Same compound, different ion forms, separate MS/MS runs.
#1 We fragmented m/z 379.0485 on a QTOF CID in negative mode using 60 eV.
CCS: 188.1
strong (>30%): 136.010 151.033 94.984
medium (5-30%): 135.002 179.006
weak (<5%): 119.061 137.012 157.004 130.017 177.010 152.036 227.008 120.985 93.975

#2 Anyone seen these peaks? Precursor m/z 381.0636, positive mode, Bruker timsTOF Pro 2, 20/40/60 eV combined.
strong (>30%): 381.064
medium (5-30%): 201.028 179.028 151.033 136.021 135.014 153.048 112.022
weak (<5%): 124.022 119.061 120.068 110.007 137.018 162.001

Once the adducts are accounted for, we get 380.0558 from 379.0485 as [M-H]-, 380.0563 from 381.0636 as [M+H]+.
Proposed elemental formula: C16H11F3N4O2S. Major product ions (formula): from the [M+H]+ precursor, 201.028 C8H4F3N2O+, 153.048 C7H9N2S+, 136.021 C7H6NS+, 119.061 C7H7N2+. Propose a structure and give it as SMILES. Cc1nn(C)c2sc(C(=O)Nc3ccc4oc(C(F)(F)F)nc4c3)cc12.
